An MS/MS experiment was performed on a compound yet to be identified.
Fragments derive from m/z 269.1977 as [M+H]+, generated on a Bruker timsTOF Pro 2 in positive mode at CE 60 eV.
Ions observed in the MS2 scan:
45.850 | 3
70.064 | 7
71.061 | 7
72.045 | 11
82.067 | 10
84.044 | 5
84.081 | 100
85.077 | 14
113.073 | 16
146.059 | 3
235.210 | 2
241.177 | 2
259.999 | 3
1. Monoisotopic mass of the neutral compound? 268.1899
2. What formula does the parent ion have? C13H25N4O2+
3. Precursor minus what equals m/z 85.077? C9H16N2O2
4. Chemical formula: C13H24N4O2
5. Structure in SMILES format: CN(C)C(=O)N1CCN(C(=O)C2CCCNC2)CC1
